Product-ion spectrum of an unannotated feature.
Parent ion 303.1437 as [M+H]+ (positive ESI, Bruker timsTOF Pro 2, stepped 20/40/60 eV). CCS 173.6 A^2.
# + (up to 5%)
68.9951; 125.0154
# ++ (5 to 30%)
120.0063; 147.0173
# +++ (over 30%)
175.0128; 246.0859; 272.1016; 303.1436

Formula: C13H17F3N4O
Groups: amide; tertiary amine; piperazine; pyrimidine; trifluoromethyl
Smiles: c1nc(C(F)(F)F)ncc1C(=O)N1CC(C)N(C)C(C)C1
